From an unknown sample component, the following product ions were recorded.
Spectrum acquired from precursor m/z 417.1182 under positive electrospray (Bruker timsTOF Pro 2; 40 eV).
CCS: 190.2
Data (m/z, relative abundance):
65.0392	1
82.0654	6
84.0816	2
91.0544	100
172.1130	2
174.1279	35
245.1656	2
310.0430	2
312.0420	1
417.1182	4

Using [M+H]+, the arithmetic 417.1182 - 1.0073 gives 416.1109 Da for M.
Elemental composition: C21H25BrN2O2, +2.4 ppm, RDBE 10.
Fragment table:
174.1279 C12H16N+, loss of C9H10BrNO2
91.0544 C7H7+, loss of C14H19BrN2O2; benzyl/tropylium
82.0654 C5H8N+, loss of C16H18BrNO2
Candidate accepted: N(C(=O)CCOc1ccc(Br)cc1)C1CCN(Cc2ccccc2)CC1, C21H25BrN2O2.
